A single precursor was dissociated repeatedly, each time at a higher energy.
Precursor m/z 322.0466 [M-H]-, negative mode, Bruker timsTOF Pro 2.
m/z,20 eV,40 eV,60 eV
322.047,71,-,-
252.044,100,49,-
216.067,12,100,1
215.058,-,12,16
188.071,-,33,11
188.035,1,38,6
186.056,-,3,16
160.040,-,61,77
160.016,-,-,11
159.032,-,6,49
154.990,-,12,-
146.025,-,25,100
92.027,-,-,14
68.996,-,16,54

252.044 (C12H11ClNO3-) dominates at low energy and 146.025 (C8H4NO2-) at high energy.
Assign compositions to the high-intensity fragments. 252.044 C12H11ClNO3-; 216.067 C12H10NO3-; 188.071 C11H10NO2-; 188.035 C10H6NO3-; 186.056 C11H8NO2-; 160.040 C9H6NO2-; 159.032 C9H5NO2-; 154.990 C7H4ClO2-. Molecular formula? C13H13ClF3NO3. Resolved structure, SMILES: O=C(c1cc(O)ccc1Cl)N1CCCC(O)(C(F)(F)F)C1. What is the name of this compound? 1-(2-chloro-5-hydroxybenzoyl)-3-(trifluoromethyl)piperidin-3-ol.
